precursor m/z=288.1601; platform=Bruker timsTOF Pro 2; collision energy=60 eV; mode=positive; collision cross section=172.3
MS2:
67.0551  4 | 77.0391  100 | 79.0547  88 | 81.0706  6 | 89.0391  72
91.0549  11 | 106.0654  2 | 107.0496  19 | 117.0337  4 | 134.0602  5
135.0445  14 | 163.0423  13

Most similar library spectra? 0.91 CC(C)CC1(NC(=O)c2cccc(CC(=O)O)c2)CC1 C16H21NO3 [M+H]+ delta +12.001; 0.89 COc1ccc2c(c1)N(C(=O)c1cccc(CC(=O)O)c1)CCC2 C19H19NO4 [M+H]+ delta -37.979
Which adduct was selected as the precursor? [M+H]+
Exact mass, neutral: 287.1521
Which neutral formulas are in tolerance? C12H24F3NOS (-0.9 ppm), C17H21NO3 (+2.4 ppm), C7H19F2N7O3 (+3.8 ppm), C12H22ClN5O (+5.3 ppm), C14H25NO3S (-9.4 ppm); 16 CHNOPSFCl formulas within 10 ppm
Identify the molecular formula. C17H21NO3
What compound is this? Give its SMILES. C=C1CCC(CNC(=O)c2cccc(CC(=O)O)c2)CC1
